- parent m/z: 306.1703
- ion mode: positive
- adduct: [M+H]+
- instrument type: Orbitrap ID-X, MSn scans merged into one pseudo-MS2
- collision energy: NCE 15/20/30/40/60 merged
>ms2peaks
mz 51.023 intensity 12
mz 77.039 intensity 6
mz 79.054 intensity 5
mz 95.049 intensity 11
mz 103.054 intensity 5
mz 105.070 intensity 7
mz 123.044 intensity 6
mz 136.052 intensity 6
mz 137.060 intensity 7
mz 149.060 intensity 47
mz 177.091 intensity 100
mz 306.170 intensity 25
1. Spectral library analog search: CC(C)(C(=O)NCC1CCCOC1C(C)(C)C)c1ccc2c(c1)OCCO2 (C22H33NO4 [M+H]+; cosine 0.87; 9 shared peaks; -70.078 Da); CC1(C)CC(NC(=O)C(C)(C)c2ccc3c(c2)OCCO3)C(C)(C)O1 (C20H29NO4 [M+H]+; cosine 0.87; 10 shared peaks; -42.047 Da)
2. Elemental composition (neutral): C17H23NO4
3. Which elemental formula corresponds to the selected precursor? C17H24NO4+
4. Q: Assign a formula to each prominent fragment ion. 177.091 C11H13O2+; 149.060 C9H9O2+; 137.060 C8H9O2+; 95.049 C6H7O+; 51.023 C4H3+
5. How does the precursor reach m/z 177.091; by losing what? C6H11NO2
6. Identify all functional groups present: amide, benzene ring
7. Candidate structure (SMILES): CC(C)(C(=O)NC1CCOCC1)c1ccc2c(c1)OCCO2
